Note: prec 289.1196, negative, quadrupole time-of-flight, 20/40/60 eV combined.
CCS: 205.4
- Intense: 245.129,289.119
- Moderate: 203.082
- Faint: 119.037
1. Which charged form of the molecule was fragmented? [M-H]-
2. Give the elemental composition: C15H18N2O4
3. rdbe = 8
4. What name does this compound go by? 4-{[2-oxo-1-(propan-2-yl)pyrrolidin-3-yl]carbamoyl}benzoic acid
5. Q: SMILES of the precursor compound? CC(C)N1CCC(NC(=O)c2ccc(C(=O)O)cc2)C1=O
